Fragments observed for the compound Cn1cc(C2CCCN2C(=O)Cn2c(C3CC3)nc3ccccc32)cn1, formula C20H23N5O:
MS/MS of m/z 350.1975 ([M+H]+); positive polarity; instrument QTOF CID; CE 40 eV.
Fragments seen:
Product m/z|Height [%]|assignment
95.0609|48|C5H7N2+
135.0920|29|C8H11N2+
137.1077|52|C8H13N2+
157.0763|40|C10H9N2+
159.0920|89|C10H11N2+
171.0919|96|C11H11N2+
199.0868|29|C12H11N2O+
350.1979|100|C20H24N5O+
